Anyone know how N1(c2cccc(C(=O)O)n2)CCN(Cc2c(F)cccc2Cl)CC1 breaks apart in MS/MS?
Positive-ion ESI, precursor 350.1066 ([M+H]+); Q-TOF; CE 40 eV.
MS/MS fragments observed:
dominant, over 30%: m/z 143.006 [C7H5ClF+] 165.067 [C8H9N2O2+]
intermediate, 5 to 30%: m/z 119.061 121.040 [C6H5N2O+] 139.051 [C6H7N2O2+] 160.088 161.095 186.049 [C9H10ClFN+] 191.082 [C10H11N2O2+] 304.102 [C16H16ClFN3+]
minor, up to 5%: m/z 93.045 [C5H5N2+] 121.077 135.092 145.077 [C9H9N2+]
